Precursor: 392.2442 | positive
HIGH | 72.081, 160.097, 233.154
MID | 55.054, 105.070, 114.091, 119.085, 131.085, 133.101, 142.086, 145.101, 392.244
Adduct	[M+H]+
Formula	C22H33NO5
Precursor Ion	C22H34NO5+
Fragments	233.154 C15H21O2+; 160.097 C7H14NO3+; 142.086 C7H12NO2+; 114.091 C6H12NO+; 72.081 C4H10N+
Rdbe	7
Groups	ester; lactone; amide
Name	Purpuride
Smiles	CC(=O)NC(C(=O)OC1CCC(C)(C)C2CCC3=C(COC3=O)C12C)C(C)C
Reported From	Penicillium purpurogenum
Instrument	Orbitrap ID-X
Collision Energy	NCE 15/20/60 merged
